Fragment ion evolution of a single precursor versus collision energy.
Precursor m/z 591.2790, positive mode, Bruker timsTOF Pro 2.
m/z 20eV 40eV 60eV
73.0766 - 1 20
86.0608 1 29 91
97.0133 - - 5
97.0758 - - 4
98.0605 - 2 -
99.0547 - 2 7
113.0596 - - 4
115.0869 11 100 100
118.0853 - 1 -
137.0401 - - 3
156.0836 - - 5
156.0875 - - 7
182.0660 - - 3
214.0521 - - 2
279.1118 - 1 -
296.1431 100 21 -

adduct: [2M+H]+
fragments: 115.0869 C5H11N2O+; 86.0608 C4H8NO+; 73.0766 C3H9N2+
formula: C14H21N3O2S
smiles: CC(CNC(=O)N1CCNC(=O)CC1)Cc1cccs1
name: N-[2-methyl-3-(thiophen-2-yl)propyl]-5-oxo-1,4-diazepane-1-carboxamide
